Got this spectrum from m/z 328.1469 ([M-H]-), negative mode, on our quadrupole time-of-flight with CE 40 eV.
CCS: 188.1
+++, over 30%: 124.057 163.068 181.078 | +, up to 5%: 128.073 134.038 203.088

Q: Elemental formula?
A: C18H20FN3O2
Q: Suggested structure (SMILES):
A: Cc1ccc(CNC(=O)NCC(=O)Nc2ccc(F)cc2C)cc1
